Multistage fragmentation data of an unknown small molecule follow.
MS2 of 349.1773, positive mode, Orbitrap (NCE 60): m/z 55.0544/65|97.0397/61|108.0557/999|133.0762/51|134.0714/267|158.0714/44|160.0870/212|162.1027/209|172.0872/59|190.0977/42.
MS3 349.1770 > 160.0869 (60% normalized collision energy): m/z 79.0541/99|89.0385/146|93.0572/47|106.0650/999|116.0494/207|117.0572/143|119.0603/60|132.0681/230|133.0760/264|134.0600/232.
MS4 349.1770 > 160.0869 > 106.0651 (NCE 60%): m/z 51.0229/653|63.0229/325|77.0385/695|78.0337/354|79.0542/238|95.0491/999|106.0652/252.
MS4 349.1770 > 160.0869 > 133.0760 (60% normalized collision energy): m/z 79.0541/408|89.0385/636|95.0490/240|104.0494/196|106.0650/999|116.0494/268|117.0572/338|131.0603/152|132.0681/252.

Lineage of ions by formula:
C19H21N6O+ -(C10H11N3O)-> C9H10N3+ -(C2H2N2)-> C7H8N+
C19H21N6O+ -(C10H11N3O)-> C9H10N3+ -(CHN)-> C8H9N2+
{"adduct": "[M+H]+", "formula": "C19H20N6O", "smiles": "O=C(Nc1ccc(-c2cnc[nH]2)cc1)C1CCN(c2cnccn2)CC1"}
